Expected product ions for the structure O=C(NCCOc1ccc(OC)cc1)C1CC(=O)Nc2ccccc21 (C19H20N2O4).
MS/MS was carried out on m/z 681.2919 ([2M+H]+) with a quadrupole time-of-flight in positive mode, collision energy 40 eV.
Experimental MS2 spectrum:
#m/z  Intensität  Zuordnung
72.0445  7  C3H6NO+
146.0607  38  C9H8NO+
168.1030  12  C9H14NO2+
217.0978  100  C12H13N2O2+
341.1498  62  C19H21N2O4+
